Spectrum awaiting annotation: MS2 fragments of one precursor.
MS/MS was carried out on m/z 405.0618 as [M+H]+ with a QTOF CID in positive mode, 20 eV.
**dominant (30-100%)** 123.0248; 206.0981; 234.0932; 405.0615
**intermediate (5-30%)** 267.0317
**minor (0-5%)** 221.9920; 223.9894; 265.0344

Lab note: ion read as [M+H]+, so M = 405.0618 - 1.0073 = 404.0545 Da.
Elemental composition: C19H18BrFN2O2, +2.4 ppm, RDBE 11.
Product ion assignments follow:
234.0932 C13H13FNO2+, loss of C6H6BrN
206.0981 C12H13FNO+, loss of C7H6BrNO
123.0248 C7H4FO+, loss of C12H15BrN2O
Possible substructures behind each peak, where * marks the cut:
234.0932 *C(=O)C1CCN(C(=O)c2ccc(F)cc2)CC1
206.0981 *C1CCN(C(=O)c2ccc(F)cc2)CC1
123.0248 *C(=O)c1ccc(F)cc1
The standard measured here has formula C19H18BrFN2O2 and structure Fc1ccc(C(=O)N2CCC(C(=O)Nc3cccc(Br)c3)CC2)cc1.
